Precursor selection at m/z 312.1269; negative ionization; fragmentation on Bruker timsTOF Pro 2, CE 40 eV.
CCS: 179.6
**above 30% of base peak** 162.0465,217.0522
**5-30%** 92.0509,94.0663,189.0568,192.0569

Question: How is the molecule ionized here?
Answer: [M-H]-
Question: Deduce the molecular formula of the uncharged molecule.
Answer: C16H16FN5O
Question: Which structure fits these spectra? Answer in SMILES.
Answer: N#CC1(C(=O)NCc2nc(-c3ccc(F)cc3)n[nH]2)CCCC1
Question: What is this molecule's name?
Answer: 1-cyano-N-{[3-(4-fluorophenyl)-1H-1,2,4-triazol-5-yl]methyl}cyclopentane-1-carboxamide
